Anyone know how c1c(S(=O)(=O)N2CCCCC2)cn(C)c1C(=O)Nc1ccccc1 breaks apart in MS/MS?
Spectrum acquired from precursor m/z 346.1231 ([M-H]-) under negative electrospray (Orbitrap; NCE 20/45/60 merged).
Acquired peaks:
No.,m/e,I(rel),Ion
1,346.122,100,C17H20N3O3S-
2,227.085,71,C10H15N2O2S-
3,141.996,31,C5H4NO2S-
4,148.043,25,C5H10NO2S-
5,63.962,21,O2S-
6,144.012,14,C5H6NO2S-
7,64.970,12,HO2S-
8,143.004,11,C5H5NO2S-
9,94.029,4,
10,271.075,3,
11,81.021,3,
